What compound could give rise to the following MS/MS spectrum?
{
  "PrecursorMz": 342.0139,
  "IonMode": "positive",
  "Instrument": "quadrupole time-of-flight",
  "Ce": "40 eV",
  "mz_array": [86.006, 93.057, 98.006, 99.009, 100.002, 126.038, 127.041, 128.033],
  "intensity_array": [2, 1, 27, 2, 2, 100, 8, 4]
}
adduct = [M+H]+
formula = C13H12ClN3O2S2
smiles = CCC(NS(=O)(=O)c1cc(Cl)ccc1C#N)c1nccs1
